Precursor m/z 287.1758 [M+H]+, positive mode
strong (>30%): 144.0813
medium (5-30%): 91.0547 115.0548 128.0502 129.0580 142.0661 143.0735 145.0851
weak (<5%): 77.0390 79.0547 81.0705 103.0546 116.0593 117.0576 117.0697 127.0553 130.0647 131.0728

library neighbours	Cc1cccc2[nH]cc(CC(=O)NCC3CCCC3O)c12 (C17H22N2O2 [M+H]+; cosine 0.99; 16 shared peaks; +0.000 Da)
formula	C17H22N2O2
diagnostic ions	130.0647 = indolylmethyl (quinolinium)
groups	amide, alcohol, benzene ring, indole
smiles	Cc1ccc2c(CC(=O)NCC3CCCC3O)c[nH]c2c1
name	N-[(2-hydroxycyclopentyl)methyl]-2-(6-methyl-1H-indol-3-yl)acetamide
instrument	Bruker timsTOF Pro 2
collision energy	60 eV
ccs	171.3
